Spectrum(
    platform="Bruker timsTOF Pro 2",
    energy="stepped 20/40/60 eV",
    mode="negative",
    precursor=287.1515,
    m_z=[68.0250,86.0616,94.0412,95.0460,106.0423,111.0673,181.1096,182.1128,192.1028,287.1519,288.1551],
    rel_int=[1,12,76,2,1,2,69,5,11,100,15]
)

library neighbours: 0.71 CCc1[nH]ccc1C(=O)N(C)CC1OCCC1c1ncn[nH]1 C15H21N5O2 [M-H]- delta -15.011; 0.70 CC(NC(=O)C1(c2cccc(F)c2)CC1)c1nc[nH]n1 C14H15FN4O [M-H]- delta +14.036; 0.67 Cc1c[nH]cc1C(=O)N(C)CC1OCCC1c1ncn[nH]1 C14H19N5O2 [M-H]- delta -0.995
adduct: [M-H]-
formula: C15H20N4O2
smiles: CC(NC(=O)C(C)(C)Cc1ccc(O)cc1)c1nc[nH]n1
name: 3-(4-hydroxyphenyl)-2,2-dimethyl-N-[1-(1H-1,2,4-triazol-3-yl)ethyl]propanamide
